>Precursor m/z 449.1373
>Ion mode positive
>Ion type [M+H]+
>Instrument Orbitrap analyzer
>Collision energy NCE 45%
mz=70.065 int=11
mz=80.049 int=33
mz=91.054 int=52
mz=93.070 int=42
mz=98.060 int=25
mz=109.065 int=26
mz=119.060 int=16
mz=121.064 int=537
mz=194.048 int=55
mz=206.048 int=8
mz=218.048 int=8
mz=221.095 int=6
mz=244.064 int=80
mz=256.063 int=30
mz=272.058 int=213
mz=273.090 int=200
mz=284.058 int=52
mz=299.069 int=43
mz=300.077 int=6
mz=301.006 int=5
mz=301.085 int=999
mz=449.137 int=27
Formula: C24H21ClN4O3
Groups: amide, methoxy, benzene ring, pyrazole, pyrimidine, aryl chloride
Smiles: COc1ccccc1CC(=O)N1CCc2c(nc3cc(-c4ccccc4Cl)[nH]n3c2=O)C1
